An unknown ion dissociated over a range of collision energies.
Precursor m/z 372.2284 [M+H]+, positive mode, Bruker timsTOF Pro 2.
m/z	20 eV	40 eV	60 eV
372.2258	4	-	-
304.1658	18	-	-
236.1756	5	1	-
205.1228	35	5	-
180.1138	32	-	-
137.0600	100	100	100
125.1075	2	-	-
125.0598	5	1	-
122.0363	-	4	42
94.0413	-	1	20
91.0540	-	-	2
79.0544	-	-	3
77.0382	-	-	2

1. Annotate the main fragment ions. 304.1658 C16H22N3O3+, 205.1228 C13H17O2+, 180.1138 C9H14N3O+, 137.0600 C8H9O2+, 122.0363 C5H4N3O+, 94.0413 C4H4N3+
2. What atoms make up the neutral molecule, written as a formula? C21H29N3O3
3. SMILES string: COc1cc(CNC(=O)NC2CCCCC2C#N)ccc1OC1CCCC1
